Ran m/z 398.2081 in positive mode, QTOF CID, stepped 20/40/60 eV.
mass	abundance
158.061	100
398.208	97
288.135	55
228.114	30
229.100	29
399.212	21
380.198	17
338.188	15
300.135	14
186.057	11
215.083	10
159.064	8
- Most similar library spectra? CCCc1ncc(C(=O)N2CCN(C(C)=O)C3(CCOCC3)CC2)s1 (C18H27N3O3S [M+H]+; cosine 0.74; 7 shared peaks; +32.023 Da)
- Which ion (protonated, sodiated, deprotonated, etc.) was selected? [M+H]+
- Formulas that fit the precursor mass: C22H27N3O4 (+1.7 ppm), C23H23N7 (-1.7 ppm), C15H32FN5O2S2 (+6.7 ppm), C12H28ClF4N7O (+7.1 ppm), C18H31N5OS2 (+9.6 ppm); 72 CHNOPSFCl formulas within 10 ppm
- Elemental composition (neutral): C22H27N3O4
- Formula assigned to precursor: C22H28N3O4+
- Peak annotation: 288.135 C15H18N3O3+; 228.114 C13H14N3O+; 158.061 C10H8NO+
- m/z 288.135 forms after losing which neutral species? C7H10O
- SMILES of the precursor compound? COc1ccc2nc(C(=O)N3CCN(C(C)=O)C4(CCOCC4)CC3)ccc2c1
